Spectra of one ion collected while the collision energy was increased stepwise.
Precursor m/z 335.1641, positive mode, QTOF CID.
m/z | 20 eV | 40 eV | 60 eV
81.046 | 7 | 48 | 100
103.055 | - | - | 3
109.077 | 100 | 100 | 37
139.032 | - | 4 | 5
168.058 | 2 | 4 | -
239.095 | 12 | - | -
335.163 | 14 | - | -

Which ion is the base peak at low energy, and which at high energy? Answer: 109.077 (C6H9N2+) and 81.046 (C4H5N2+), respectively.
Selected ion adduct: [M+H]+
What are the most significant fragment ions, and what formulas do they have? 239.095 C12H16ClN2O+; 109.077 C6H9N2+; 81.046 C4H5N2+
What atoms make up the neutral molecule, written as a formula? C17H23ClN4O
Library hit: N-[2-(4-chlorophenyl)ethyl]-2-{[(1-ethyl-1H-pyrazol-5-yl)methyl](methyl)amino}acetamide
Canonical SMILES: c1cc(Cl)ccc1CCNC(=O)CN(C)Cc1ccnn1CC
